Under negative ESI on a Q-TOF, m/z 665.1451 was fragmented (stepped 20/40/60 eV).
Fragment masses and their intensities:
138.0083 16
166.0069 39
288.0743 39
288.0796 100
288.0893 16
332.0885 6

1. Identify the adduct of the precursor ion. [2M-H]-
2. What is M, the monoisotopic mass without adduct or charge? 333.0768
3. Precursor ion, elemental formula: C34H31Cl2N2O8-
4. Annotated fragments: 288.0796 C16H15ClNO2-, 166.0069 C8H5ClNO-
5. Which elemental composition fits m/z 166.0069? C8H5ClNO-
6. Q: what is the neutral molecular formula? C17H16ClNO4
7. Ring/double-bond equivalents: 10
8. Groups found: carboxylic acid; amide; methoxy; benzene ring; aryl chloride
9. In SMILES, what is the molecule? COCc1ccc(C(=O)NC(C(=O)O)c2ccc(Cl)cc2)cc1
10. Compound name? 2-(4-chlorophenyl)-2-{[4-(methoxymethyl)phenyl]formamido}acetic acid
